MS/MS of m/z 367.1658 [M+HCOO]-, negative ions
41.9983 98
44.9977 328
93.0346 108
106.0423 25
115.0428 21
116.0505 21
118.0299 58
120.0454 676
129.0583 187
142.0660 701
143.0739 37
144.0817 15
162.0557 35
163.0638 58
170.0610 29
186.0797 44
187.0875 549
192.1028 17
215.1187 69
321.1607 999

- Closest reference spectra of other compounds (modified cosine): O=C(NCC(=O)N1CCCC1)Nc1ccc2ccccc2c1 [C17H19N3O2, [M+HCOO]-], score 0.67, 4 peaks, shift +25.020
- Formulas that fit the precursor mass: C12H26N4O4S (+0.4 ppm), C20H22N2O2 (-1.6 ppm), C15H22F4N2O (+2.4 ppm), C13H22N8S (-3.8 ppm); 14 CHNOPSFCl formulas within 5 ppm
- Write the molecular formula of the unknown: C20H22N2O2
- Suggested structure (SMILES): CCOc1ccc(CNC(=O)CCc2cccc3[nH]ccc23)cc1
- Title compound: N-[(4-ETHOXYPHENYL)METHYL]-3-(1H-INDOL-4-YL)PROPANAMIDE
- Instrument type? Orbitrap ID-X, MSn scans merged into one pseudo-MS2
- Which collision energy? NCE 15/20/40/60 merged
